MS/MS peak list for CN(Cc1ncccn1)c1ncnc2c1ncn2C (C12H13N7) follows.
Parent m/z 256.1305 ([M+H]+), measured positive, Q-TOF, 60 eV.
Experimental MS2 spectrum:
strong (>30%): 133.052 135.067 107.048 106.040 108.056 80.037 79.029
medium (5-30%): 81.045 149.082 176.094 162.078 148.074
CCS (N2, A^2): 151.0
